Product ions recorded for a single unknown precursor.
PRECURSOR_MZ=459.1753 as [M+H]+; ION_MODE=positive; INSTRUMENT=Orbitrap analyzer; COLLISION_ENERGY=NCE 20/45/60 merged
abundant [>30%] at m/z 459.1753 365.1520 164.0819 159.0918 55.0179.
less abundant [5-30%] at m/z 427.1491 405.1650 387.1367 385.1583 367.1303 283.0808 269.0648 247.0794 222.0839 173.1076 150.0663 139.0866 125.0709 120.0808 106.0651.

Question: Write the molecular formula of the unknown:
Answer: C22H21F3N6O2
Question: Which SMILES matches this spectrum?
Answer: n1cc(C)c(Nc2ncc(C(F)(F)F)c(Nc3ccc(C)cc3NC(=O)C=C)n2)cc1OC
